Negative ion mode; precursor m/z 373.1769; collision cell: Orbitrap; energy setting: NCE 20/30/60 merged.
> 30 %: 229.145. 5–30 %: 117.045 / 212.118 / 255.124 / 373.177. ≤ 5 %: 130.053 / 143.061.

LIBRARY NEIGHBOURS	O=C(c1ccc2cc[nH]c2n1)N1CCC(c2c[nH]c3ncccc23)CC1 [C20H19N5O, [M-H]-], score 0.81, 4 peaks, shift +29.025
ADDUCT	[M-H]-
FORMULA	C21H22N6O
FRAGMENTS	255.124 C14H15N4O-, 229.145 C13H17N4-, 212.118 C13H14N3-, 130.053 C8H6N2-, 117.045 C7H5N2-
CLASS	N-phenylureas
SMILES	CN1CCC(NC(=O)Nc2ccc(C#N)cc2)CC1c1nc2ccccc2[nH]1
NAME	Glasdegib
